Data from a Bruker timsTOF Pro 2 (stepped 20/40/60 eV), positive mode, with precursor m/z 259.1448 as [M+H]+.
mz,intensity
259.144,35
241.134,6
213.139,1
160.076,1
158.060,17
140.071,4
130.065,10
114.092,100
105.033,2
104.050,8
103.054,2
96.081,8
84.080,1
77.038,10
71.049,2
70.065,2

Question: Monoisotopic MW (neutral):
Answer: 258.1368
Question: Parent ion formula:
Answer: C15H19N2O2+
Question: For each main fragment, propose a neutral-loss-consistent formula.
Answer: 158.060 C10H8NO+; 114.092 C6H12NO+; 77.038 C6H5+
Question: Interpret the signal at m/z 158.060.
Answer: C10H8NO+
Question: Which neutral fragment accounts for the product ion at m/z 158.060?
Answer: C5H11NO
Question: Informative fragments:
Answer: 77.038 = phenyl
Question: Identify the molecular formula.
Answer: C15H18N2O2
Question: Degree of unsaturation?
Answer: 8
Question: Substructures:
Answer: alcohol, tertiary amine, benzene ring, piperidine
Question: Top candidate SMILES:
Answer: OC1CCN(Cc2cc(-c3ccccc3)no2)CC1
